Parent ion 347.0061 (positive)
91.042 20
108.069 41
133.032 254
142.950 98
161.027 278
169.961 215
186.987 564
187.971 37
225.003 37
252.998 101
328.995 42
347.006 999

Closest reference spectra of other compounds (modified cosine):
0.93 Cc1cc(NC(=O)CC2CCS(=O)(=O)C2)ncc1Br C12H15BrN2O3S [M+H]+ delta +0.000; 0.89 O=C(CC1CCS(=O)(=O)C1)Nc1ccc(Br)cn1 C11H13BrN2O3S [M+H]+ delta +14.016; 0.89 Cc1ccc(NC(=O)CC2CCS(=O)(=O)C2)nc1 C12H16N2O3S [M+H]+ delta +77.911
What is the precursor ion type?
[M+H]+
Formula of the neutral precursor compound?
C12H15BrN2O3S
Product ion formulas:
252.998 C10H10BrN2O+, 186.987 C6H8BrN2+, 169.961 C6H5BrN+, 161.027 C6H9O3S+, 133.032 C5H9O2S+
Substructure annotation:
amide, sulfone, pyridine, aryl bromide
Resolved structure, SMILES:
Cc1nc(NC(=O)CC2CCS(=O)(=O)C2)ccc1Br
Instrument:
Bruker timsTOF Pro 2
Which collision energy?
stepped 20/40/60 eV
Collision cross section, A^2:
167.2
